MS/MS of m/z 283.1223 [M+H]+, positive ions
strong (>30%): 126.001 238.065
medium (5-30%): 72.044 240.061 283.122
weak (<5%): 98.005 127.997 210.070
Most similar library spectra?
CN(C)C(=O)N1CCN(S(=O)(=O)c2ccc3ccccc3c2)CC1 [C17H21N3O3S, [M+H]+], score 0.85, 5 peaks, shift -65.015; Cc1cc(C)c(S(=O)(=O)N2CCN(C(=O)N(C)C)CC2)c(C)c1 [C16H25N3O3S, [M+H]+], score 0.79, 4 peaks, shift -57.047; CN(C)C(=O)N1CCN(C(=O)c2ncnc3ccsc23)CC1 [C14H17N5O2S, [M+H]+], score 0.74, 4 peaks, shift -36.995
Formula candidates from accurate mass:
C12H18N4O2S (-0.1 ppm), C12H24ClO3P (-0.5 ppm), C10H23N2O3PS (-5.9 ppm), C13H19N2O3P (+6.0 ppm), C8H18N4O7 (-9.0 ppm); 27 CHNOPSFCl formulas within 10 ppm
Molecular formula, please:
C12H18N4O2S
Assign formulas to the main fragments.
238.065 C10H12N3O2S+; 126.001 C5H4NOS+; 72.044 C3H6NO+
Give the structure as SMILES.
Cc1cc(C(=O)N2CCN(C(=O)N(C)C)CC2)ns1
Instrument:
Bruker timsTOF Pro 2
Collision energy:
20 eV
Collision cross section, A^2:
159.2
